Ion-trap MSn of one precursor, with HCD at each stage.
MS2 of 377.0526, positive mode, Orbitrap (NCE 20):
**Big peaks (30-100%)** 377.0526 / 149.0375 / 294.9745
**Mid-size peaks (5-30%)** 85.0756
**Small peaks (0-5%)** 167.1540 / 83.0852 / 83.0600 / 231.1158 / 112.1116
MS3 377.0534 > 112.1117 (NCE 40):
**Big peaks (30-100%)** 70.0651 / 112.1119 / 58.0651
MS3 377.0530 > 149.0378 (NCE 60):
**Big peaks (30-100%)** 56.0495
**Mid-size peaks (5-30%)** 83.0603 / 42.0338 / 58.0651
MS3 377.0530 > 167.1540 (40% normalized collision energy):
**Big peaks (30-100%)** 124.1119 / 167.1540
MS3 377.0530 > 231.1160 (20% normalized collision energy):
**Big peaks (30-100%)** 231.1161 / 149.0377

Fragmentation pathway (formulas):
C14H22BrN2O3S+ -(C7H8BrNO3S)-> C7H14N+
C14H22BrN2O3S+ -(C10H13BrO)-> C4H9N2O2S+
C14H22BrN2O3S+ -(C4H3BrO3S)-> C10H19N2+
C14H22BrN2O3S+ -(C4H3BrO)-> C10H19N2O2S+
{"adduct": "[M+H]+", "formula": "C14H21BrN2O3S", "smiles": "C1CCCC(N2CCN(S(=O)(=O)c3ccc(Br)o3)CC2)C1"}
